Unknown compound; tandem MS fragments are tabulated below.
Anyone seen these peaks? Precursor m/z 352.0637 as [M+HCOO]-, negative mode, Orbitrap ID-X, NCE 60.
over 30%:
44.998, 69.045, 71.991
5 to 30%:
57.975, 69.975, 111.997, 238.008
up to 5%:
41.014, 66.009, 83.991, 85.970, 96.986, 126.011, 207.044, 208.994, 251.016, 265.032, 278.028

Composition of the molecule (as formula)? C13H14ClN5S. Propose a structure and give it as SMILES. CCn1c(CNc2ccc(Cl)cc2)nnc1SCC#N.
